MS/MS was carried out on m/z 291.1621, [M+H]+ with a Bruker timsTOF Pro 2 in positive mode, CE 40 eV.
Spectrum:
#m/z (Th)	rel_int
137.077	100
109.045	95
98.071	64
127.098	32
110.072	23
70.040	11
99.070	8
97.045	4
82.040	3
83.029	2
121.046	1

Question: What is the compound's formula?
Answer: C15H19FN4O
Question: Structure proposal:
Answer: CCn1cnnc1CNC(=O)C(C)(C)c1ccc(F)cc1
